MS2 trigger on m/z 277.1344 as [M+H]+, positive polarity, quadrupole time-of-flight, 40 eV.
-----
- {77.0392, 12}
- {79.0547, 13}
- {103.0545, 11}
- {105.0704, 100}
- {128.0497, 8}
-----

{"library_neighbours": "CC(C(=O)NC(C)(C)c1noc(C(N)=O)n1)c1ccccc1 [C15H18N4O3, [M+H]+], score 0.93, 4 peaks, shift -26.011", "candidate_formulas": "C15H17FN2O2 (-1.0 ppm), C7H19ClF2N6O (-2.1 ppm), C10H20F4N2S (-4.4 ppm), C13H22FO3P (-7.0 ppm), C9H19F3N2O4 (-9.3 ppm); 21 CHNOPSFCl formulas within 10 ppm", "formula": "C15H17FN2O2", "smiles": "N(C(C)c1occc1C)C(C(N)=O)c1ccc(F)cc1"}
